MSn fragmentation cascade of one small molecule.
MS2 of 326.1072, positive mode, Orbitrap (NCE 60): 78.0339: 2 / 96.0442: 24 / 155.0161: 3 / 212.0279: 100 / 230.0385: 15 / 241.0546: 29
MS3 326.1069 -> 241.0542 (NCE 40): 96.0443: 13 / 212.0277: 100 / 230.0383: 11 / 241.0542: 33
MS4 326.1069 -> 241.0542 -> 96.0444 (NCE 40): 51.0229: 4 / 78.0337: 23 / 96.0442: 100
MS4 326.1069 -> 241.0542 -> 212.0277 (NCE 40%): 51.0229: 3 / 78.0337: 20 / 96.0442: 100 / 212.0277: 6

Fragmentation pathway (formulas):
C16H16N5OS+ -(C4H7NO)-> C12H9N4S+ -(CH3N)-> C11H6N3S+
Anyone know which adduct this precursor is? [M+H]+
Molecular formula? C16H15N5OS
Structure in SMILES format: C(Nc1nc(-c2ccccn2)nc2sccc12)C(=O)NC1CC1
